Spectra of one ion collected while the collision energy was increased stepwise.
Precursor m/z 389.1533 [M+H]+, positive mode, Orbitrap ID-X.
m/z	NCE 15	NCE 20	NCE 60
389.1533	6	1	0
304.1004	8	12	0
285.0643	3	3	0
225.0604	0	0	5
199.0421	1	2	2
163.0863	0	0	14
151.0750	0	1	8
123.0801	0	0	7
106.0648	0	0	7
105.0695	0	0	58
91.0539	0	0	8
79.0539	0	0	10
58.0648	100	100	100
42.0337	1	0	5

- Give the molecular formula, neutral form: C20H24N2O4S
- Give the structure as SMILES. COc1c(C)cc(S(=O)(=O)Nc2ccc(CC(=O)NC3CC3)cc2)cc1C
